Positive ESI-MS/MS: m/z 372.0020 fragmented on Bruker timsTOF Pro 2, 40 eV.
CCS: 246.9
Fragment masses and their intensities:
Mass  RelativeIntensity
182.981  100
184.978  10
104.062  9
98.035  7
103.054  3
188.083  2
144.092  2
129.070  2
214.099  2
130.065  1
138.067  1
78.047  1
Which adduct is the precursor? [M+H]+
Monoisotopic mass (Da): 370.9939
Write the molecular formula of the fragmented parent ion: C13H15BrN3O3S+
Identify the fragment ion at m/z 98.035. C3H4N3O+
Composition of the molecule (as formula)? C13H14BrN3O3S
Translate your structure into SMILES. C=CCn1c(S(=O)(=O)Cc2ccc(Br)cc2C)n[nH]c1=O
Best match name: 3-[(4-bromo-2-methylphenyl)methanesulfonyl]-4-(prop-2-en-1-yl)-4,5-dihydro-1H-1,2,4-triazol-5-one
